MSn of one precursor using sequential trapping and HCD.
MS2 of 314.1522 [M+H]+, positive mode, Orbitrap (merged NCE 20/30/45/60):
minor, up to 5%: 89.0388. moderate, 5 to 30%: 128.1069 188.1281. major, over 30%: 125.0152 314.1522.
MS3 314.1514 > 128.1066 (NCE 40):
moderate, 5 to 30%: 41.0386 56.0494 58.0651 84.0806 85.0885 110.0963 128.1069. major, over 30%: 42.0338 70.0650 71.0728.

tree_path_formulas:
C16H25ClNO3+ -(C9H11ClO2)-> C7H14NO+
formula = C16H24ClNO3
smiles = CC1CN(CC(O)COCc2ccc(Cl)cc2)CC(C)O1
name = 1-[(4-chlorophenyl)methoxy]-3-(2,6-dimethylmorpholin-4-yl)propan-2-ol
